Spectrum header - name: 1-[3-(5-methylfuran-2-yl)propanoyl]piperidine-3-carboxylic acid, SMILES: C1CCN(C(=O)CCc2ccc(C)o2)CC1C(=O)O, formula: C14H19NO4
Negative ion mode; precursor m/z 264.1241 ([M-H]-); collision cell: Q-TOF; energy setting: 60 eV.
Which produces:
peakList = {109.0643: 1000, 93.0338: 463, 91.0547: 388, 128.0720: 334, 107.0489: 71}
